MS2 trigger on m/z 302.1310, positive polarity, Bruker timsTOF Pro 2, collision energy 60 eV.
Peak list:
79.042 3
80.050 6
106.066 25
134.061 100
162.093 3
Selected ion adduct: [M+H]+. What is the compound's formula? C16H16FN3O2. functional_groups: amide, pyridine, aryl fluoride. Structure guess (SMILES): O=C(NC1CCCOC1c1ccncc1)c1cncc(F)c1. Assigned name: 5-fluoro-N-[(2R,3S)-2-(pyridin-4-yl)oxan-3-yl]pyridine-3-carboxamide.
